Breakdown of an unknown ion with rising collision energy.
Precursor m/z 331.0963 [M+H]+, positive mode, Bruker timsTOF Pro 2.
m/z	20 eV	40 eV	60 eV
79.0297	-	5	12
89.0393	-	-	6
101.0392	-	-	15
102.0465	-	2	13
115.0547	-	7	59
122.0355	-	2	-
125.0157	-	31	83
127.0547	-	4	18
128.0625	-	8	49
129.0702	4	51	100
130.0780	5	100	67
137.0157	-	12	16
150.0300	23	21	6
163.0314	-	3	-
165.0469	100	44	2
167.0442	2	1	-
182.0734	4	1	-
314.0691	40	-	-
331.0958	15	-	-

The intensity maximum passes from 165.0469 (C10H10Cl+) at low energy to 129.0702 (C10H9+) at high energy.
Assign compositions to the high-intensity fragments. 314.0691 C16H13ClN3O2+, 165.0469 C10H10Cl+, 150.0300 C6H4N3O2+, 137.0157 C8H6Cl+, 130.0780 C10H10+, 129.0702 C10H9+, 128.0625 C10H8+, 127.0547 C10H7+. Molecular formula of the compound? C16H15ClN4O2. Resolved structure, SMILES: NC(=O)c1nccnc1C(=O)NCC1(c2ccccc2Cl)CC1.
